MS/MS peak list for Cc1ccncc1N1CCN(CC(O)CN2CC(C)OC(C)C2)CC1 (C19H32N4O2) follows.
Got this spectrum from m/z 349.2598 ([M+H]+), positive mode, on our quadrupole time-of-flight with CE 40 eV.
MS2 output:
s [above 30% of base peak]: 128.107,147.092,172.134,190.135,234.161. m [5-30%]: 70.066,110.097,119.061,175.111. w [below 5%]: 86.061,188.118.
Ion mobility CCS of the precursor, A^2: 187.7
